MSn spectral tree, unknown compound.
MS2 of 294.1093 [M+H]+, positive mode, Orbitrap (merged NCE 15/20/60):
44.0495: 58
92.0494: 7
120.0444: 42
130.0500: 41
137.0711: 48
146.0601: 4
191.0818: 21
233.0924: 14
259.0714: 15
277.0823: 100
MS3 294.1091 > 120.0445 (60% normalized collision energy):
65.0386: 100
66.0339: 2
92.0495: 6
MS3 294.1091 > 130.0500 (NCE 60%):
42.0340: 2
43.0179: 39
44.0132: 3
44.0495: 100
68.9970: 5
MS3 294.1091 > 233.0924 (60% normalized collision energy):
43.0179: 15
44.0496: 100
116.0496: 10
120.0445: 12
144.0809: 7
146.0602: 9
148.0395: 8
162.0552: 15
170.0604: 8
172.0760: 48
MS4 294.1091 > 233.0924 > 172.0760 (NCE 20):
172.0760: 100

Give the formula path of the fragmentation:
C13H16N3O5+ -(C6H10N2O4)-> C7H6NO+
C13H16N3O5+ -(C8H8N2O2)-> C5H8NO3+
C13H16N3O5+ -(CH3NO2)-> C12H13N2O3+ -(CH3NO2)-> C11H10NO+
Write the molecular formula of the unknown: C13H15N3O5. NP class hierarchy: Alkaloids; Anthranilic acid alkaloids; Anthranillic acid derivatives. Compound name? 3-[[1-(2-carbamoylanilino)-1-oxopropan-2-yl]amino]-3-oxopropanoic acid. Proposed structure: CC(NC(=O)CC(=O)O)C(=O)Nc1ccccc1C(N)=O.
